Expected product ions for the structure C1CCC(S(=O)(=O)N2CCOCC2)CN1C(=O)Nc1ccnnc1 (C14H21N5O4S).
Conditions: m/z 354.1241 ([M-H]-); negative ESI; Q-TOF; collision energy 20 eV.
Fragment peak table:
```
94.042 <0.45> <C4H4N3->
150.023 <0.34> <C4H8NO3S->
203.094 <0.28> <C10H11N4O->
267.056 <0.08> <C10H11N4O3S->
354.125 <1.00> <C14H20N5O4S->
```
Collision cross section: 180.1
